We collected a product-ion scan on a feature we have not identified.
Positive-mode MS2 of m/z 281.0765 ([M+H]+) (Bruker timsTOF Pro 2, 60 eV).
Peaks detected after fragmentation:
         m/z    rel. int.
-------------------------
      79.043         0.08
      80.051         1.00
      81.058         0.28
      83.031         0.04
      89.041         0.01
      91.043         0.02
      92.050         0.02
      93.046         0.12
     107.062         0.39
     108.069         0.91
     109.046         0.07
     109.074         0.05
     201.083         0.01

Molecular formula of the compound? C13H13FN2O2S
Proposed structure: Cc1cnccc1NS(=O)(=O)c1cc(F)ccc1C
